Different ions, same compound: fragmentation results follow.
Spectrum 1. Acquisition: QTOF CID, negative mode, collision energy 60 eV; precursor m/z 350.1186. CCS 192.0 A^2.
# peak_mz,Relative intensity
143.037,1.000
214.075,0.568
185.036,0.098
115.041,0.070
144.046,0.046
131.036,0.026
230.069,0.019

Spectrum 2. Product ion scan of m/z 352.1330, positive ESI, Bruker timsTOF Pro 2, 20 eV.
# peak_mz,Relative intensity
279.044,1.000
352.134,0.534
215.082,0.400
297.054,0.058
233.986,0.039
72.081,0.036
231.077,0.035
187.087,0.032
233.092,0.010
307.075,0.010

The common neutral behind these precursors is 351.1259 from 350.1186 as [M-H]-; 351.1257 from 352.1330 as [M+H]+.
formula	C16H21N3O4S
fragments	from the [M-H]- precursor, 214.075 C12H10N2O2-; 185.036 C10H5N2O2-; 144.046 C9H6NO-
smiles	CCNC(=O)c1cc(O)nc2ccc(S(=O)(=O)N(CC)CC)cc12
